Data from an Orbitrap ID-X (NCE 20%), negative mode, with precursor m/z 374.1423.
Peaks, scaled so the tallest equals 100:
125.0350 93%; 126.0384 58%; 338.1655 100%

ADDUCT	[M+Cl]-
FORMULA	C15H25N5O2S
SMILES	Cc1nc(C2CN(S(=O)(=O)N3CCCCC3)CC2C2CC2)n[nH]1
